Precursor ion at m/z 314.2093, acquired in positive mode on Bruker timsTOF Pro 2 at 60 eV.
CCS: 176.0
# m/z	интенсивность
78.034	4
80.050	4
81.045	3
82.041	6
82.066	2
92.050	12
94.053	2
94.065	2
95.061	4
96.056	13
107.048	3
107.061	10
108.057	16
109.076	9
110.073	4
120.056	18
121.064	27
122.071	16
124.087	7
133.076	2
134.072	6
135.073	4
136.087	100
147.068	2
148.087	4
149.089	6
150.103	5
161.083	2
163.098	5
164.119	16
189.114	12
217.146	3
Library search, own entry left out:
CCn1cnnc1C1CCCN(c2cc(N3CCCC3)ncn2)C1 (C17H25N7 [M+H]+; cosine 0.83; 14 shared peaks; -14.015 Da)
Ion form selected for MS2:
[M+H]+
Formula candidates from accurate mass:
C18H26F3N (+0.9 ppm), C16H23N7 (+1.7 ppm), C13H24FN7O (-2.0 ppm), C15H27N3O4 (+6.0 ppm), C13H27N7S (-9.1 ppm); 16 CHNOPSFCl formulas within 10 ppm
Formula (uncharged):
C16H23N7
Which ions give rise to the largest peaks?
164.119 C9H14N3+, 136.087 C7H10N3+, 121.064 C6H7N3+, 120.056 C6H6N3+, 108.057 C5H6N3+
Structure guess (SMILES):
CCn1cnnc1C1CCCN(c2cc(NC3CC3)ncn2)C1
Which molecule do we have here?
N-cyclopropyl-6-[3-(4-ethyl-4H-1,2,4-triazol-3-yl)piperidin-1-yl]pyrimidin-4-amine
